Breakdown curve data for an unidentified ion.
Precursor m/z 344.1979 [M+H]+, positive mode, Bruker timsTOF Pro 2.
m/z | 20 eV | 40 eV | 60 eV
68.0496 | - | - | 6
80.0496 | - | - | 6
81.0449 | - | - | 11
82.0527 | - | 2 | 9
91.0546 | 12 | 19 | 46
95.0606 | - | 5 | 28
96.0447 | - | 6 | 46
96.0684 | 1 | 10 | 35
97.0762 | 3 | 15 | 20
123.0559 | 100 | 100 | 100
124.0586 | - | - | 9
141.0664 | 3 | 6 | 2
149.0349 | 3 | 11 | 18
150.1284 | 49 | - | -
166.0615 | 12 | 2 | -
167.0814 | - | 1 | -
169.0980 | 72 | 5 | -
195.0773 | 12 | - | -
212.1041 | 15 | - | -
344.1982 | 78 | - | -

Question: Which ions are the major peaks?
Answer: 212.1041 C9H14N3O3+; 195.0773 C9H11N2O3+; 169.0980 C8H13N2O2+; 166.0615 C7H8N3O2+; 150.1284 C10H16N+; 149.0349 C7H5N2O2+; 123.0559 C6H7N2O+; 97.0762 C5H9N2+
Question: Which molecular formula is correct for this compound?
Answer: C19H25N3O3
Question: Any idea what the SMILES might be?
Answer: CCOC(=O)c1cc(NC(=O)NC(C)CCc2ccccc2)cn1C
